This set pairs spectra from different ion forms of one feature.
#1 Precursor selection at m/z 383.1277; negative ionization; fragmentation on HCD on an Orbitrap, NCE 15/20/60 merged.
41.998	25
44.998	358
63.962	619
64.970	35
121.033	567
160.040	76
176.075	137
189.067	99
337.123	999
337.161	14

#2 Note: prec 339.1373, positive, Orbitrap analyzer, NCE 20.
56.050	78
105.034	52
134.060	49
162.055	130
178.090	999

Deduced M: 338.1295 from 383.1277 as [M+HCOO]-, 338.1300 from 339.1373 as [M+H]+.
{"formula": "C16H22N2O4S", "fragments": "from the [M+HCOO]- precursor, 337.123 C16H21N2O4S-; 189.067 C10H9N2O2-; 176.075 C7H14NO2S-; 121.033 C4H9O2S-; 63.962 O2S-", "smiles": "CC(C)CS(=O)(=O)C1CN(C(=O)CNC(=O)c2ccccc2)C1"}
